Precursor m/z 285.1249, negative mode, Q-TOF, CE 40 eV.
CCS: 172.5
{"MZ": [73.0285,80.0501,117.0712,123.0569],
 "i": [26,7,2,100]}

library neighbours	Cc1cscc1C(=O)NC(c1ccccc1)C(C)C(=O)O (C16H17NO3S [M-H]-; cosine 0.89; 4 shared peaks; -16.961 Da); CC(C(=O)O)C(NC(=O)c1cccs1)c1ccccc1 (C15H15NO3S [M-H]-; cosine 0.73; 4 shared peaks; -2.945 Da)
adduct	[M-H]-
neutral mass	286.1317
formula	C16H18N2O3
smiles	CC(C(=O)O)C(NC(=O)c1cccn1C)c1ccccc1
